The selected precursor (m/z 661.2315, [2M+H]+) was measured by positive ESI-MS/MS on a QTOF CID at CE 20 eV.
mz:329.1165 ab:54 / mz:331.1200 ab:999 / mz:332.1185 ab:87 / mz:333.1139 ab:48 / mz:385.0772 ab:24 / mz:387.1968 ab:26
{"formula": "C19H14N4O2"}
